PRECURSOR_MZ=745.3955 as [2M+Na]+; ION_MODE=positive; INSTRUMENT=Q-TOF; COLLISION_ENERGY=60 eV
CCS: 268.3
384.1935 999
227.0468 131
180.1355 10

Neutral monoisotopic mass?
361.2035
Molecular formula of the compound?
C16H31N3O4S
Structural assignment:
CCCOC1CCCN(C(=O)NCC2CCN(S(C)(=O)=O)C2)CC1
